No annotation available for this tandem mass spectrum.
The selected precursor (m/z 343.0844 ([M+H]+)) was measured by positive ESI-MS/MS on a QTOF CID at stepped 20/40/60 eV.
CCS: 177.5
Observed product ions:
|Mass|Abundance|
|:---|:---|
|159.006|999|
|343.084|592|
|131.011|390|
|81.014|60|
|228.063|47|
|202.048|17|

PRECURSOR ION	C14H14F3N4OS+
FRAGMENTS	228.063 C11H9F3NO+; 159.006 C7H2F3O+; 131.011 C6H2F3+
FORMULA	C14H13F3N4OS
SMILES	Cc1nsc(N2CCN(C(=O)c3cc(F)c(F)c(F)c3)CC2)n1
